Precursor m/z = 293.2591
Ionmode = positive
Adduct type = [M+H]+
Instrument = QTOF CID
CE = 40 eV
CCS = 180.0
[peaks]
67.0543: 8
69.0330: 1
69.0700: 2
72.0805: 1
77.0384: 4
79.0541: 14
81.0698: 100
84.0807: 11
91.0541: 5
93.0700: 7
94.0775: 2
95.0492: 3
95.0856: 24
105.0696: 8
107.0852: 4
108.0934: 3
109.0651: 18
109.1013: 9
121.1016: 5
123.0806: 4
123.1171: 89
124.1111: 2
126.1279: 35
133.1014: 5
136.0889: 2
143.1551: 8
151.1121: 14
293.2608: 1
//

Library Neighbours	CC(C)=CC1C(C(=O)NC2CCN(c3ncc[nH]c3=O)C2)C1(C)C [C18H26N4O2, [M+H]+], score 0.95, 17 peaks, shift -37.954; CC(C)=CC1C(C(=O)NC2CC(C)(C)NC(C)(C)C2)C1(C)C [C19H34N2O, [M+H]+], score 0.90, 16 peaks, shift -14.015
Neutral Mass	292.2515
Candidate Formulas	C18H32N2O (+1.2 ppm), C15H33FN2O2 (-2.7 ppm), C11H29FN8 (+6.5 ppm)
Formula	C18H32N2O
Diagnostic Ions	84.0807 = tetrahydropyridinium (piperidine type)
Smiles	C(C)(C)=CC1C(C(=O)NC2CCN(C(C)C)CC2)C1(C)C
